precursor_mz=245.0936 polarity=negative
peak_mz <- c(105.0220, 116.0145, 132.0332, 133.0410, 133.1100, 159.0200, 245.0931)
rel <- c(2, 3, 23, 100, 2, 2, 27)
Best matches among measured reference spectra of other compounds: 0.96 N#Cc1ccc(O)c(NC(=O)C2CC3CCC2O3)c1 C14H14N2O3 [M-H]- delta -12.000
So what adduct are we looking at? [M-H]-
How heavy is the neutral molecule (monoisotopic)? 246.1004
Possible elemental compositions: C13H14N2O3 (+1.8 ppm), C11H16F2N2S (+2.6 ppm), C7H16F2N2O5 (-7.5 ppm); 16 CHNOPSFCl formulas within 10 ppm
Give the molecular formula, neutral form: C13H14N2O3
Fragment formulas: 133.0410 C7H5N2O-; 132.0332 C7H4N2O-; 116.0145 C7H2NO-
Functional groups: amide, phenol, nitrile, benzene ring
Name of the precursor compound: N-(5-cyano-2-hydroxyphenyl)-2-(oxolan-2-yl)acetamide
Which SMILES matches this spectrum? N#Cc1ccc(O)c(NC(=O)CC2CCCO2)c1
Instrument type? Bruker timsTOF Pro 2
Which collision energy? stepped 20/40/60 eV
Collision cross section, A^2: 158.8
